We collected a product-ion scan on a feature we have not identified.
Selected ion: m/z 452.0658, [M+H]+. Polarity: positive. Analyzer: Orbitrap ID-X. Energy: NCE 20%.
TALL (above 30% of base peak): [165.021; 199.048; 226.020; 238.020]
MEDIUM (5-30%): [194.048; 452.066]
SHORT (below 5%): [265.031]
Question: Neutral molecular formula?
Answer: C18H13ClF3N7S
Question: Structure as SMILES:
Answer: Cn1c(SCc2nnnn2-c2ccc(C(F)(F)F)cc2)nnc1-c1ccccc1Cl
